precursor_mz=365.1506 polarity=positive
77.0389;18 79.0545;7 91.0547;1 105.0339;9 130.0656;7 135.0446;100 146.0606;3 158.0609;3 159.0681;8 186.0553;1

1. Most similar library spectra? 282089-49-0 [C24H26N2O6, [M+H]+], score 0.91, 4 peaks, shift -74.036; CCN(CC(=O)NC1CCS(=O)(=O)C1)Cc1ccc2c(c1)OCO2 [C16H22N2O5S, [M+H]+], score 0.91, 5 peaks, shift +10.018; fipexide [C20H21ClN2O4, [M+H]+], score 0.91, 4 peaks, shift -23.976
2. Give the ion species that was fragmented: [M+H]+
3. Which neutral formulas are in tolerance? C21H20N2O4 (+2.8 ppm), C18H24N2O4S (-6.5 ppm), C18H30ClFS2 (-7.8 ppm); 94 CHNOPSFCl formulas within 10 ppm
4. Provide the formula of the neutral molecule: C21H20N2O4
5. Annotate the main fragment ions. 159.0681 C10H9NO+, 158.0609 C10H8NO+, 146.0606 C9H8NO+, 135.0446 C8H7O2+, 130.0656 C9H8N+, 105.0339 C7H5O+, 79.0545 C6H7+, 77.0389 C6H5+
6. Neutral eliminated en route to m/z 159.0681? C11H12NO3
7. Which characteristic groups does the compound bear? amide, benzene ring, pyridine
8. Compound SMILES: CCN(Cc1ccc2c(c1)OCO2)C(=O)Cn1ccc(=O)c2ccccc21
9. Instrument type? Bruker timsTOF Pro 2
10. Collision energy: 60 eV
11. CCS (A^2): 185.2
